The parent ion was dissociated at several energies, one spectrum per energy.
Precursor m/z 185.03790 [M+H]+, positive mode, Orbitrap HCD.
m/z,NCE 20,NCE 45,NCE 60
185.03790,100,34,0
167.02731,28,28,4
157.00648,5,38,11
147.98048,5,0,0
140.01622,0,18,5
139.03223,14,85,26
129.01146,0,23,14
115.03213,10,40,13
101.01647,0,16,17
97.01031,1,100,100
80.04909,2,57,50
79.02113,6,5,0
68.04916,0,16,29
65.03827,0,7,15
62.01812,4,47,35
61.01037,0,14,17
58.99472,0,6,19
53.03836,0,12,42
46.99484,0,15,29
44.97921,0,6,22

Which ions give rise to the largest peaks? 167.02731 C7H7N2OS+; 157.00648 C5H5N2O2S+; 140.01622 C6H6NOS+; 139.03223 C6H7N2S+; 129.01146 C4H5N2OS+; 115.03213 C4H7N2S+; 101.01647 C3H5N2S+. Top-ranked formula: C7H8N2O2S. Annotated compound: 2-amino-4-cyclopropyl-1,3-thiazole-5-carboxylic acid. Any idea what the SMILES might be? Nc1nc(C2CC2)c(C(=O)O)s1.
